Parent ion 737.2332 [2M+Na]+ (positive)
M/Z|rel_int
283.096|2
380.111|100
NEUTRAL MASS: 357.1212
FORMULA: C19H19NO6
PRECURSOR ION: C38H38N2NaO12+
FRAGMENTS: 380.111 C19H19NNaO6+
SMILES: COc1cc(C(=O)NCC(=O)OCc2ccccc2)cc2c1OCCO2
INSTRUMENT: Bruker timsTOF Pro 2
COLLISION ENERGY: 60 eV
CCS: 253.6
